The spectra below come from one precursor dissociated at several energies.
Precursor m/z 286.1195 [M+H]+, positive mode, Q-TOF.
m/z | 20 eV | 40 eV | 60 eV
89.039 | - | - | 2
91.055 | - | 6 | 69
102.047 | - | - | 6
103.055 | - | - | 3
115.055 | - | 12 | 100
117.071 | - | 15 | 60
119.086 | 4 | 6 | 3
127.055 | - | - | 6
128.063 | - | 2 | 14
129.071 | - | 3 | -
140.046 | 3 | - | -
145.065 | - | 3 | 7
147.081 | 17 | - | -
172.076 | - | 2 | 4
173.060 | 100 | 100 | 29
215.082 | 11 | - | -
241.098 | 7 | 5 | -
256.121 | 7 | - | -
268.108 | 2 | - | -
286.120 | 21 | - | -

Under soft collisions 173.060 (C11H9O2+) leads; under hard collisions 115.055 (C9H7+) leads.
Fragments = 173.060 C11H9O2+, 147.081 C10H11O+, 128.063 C10H8+, 117.071 C9H9+, 115.055 C9H7+
Formula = C15H15N3O3
Name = N-(4-ethyl-1,2,5-oxadiazol-3-yl)-3,5-dimethyl-1-benzofuran-2-carboxamide
Smiles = CCc1nonc1NC(=O)c1oc2ccc(C)cc2c1C
